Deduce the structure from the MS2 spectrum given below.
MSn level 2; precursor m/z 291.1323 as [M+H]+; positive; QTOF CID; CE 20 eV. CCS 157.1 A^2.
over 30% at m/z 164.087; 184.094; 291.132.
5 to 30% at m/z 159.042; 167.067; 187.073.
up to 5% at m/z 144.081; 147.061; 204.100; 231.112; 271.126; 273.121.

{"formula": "C13H17F3N2O2", "name": "3-(2-hydroxyethyl)-1-{1-[2-(trifluoromethyl)phenyl]propan-2-yl}urea", "smiles": "CC(Cc1ccccc1C(F)(F)F)NC(=O)NCCO"}
